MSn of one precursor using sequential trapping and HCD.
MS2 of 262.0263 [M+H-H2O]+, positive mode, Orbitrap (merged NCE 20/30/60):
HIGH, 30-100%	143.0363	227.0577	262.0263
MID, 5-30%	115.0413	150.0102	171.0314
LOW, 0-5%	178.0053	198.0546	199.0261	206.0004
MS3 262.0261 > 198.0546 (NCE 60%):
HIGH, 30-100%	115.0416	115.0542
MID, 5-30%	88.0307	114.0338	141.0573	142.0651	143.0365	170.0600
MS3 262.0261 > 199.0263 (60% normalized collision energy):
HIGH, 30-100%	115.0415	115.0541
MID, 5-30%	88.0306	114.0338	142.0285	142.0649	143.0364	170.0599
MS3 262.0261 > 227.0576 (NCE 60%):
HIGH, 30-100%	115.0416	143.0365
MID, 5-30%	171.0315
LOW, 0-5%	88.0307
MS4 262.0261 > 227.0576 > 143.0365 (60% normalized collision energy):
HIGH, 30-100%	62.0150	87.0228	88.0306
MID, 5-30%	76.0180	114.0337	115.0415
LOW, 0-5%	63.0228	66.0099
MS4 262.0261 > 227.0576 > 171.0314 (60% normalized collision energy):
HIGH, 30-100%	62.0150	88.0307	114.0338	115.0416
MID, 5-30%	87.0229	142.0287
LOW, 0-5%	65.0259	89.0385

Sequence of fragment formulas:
C13H9ClNO3+ -(CHClO)-> C12H8NO2+
C13H9ClNO3+ -(C2H4Cl)-> C11H5NO3+
C13H9ClNO3+ -(Cl)-> C13H9NO3+ -(C3H4O)-> C10H5NO2+
{"formula": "C13H10ClNO4", "smiles": "O=C(O)c1c[nH]cc1-c1cc(Cl)c2c(c1)OCCO2", "name": "4-(8-chloro-2,3-dihydro-1,4-benzodioxin-6-yl)-1H-pyrrole-3-carboxylic acid"}
